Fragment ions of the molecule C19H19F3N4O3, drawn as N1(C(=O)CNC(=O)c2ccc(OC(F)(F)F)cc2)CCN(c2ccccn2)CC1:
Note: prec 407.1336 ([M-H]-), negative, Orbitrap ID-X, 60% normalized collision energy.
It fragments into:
244.0213 = 16.2
200.0318 = 29.9
175.0265 = 4.5
162.1026 = 4.3
125.0350 = 3.8 (C5H5N2O2-)
119.0607 = 2.9
93.0451 = 16.2
84.9900 = 100.0
41.9980 = 4.2 (CNO-)
